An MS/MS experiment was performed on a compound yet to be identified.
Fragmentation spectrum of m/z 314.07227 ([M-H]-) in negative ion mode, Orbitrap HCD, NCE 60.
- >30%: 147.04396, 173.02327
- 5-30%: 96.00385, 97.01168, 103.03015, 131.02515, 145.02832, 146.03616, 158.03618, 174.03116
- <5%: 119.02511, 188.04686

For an [M-H]- ion, the uncharged species has mass 314.07227 + 1.0073 = 315.0795 Da.
Within 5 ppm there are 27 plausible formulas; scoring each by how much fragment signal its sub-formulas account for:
C14H13N5O2S +1.7 ppm, 100%
C11H14FN5O3S -1.9 ppm, 100%
C12H18N3O3PS -3.5 ppm, 100%
C13H18ClN3O2S -4.1 ppm, 100%
Coverage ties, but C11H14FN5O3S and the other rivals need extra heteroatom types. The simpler C14H13N5O2S is right (+1.7 ppm; RDBE 11).
Candidate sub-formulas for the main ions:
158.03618 C8H4N3O-, loss of C6H8N2OS
146.03616 C7H4N3O-, loss of C7H8N2OS
145.02832 C7H3N3O-, loss of C7H9N2OS
97.01168 C5H5S-, loss of C9H7N5O2
96.00385 C5H4S-, loss of C9H8N5O2
The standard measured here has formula C14H13N5O2S and structure COc1cc(NC(=O)Cc2cccs2)cc(-n2cnnn2)c1.
